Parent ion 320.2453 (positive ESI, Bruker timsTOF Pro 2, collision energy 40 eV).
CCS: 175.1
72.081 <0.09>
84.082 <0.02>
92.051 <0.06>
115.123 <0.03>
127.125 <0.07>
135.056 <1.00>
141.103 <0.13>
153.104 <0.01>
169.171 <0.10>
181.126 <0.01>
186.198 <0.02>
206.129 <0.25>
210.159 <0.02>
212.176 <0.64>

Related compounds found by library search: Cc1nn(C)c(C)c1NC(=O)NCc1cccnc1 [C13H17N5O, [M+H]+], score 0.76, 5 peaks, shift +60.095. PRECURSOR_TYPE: [M+H]+. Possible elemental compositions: C17H29N5O (+2.5 ppm), C15H34N3O2P (-2.6 ppm), C17H37NS2 (+4.0 ppm); 7 CHNOPSFCl formulas within 10 ppm. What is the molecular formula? C17H29N5O. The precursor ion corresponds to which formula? C17H30N5O+. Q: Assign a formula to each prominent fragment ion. 212.176 C11H22N3O+; 206.129 C11H16N3O+; 169.171 C10H21N2+; 141.103 C7H13N2O+; 135.056 C7H7N2O+. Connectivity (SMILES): CCN1CCN(CC(C)CNC(=O)NCc2cccnc2)CC1.
